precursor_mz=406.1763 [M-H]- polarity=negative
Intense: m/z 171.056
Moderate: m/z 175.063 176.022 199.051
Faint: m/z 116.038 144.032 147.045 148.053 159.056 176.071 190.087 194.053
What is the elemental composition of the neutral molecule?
C23H25N3O4
Compound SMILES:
COc1ccc(C2CCCN2C(=O)CCc2nc(=O)c3ccccc3[nH]2)cc1OC
Instrument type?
Orbitrap ID-X
CE:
NCE 60%
